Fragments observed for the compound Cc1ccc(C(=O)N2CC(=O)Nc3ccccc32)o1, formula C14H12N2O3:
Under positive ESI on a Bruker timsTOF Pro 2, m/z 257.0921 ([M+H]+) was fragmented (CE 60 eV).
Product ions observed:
[168.068, 2.6],[119.061, 12.3],[109.029, 100.0],[102.034, 3.4],[92.049, 6.4]
Ion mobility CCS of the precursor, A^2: 154.4
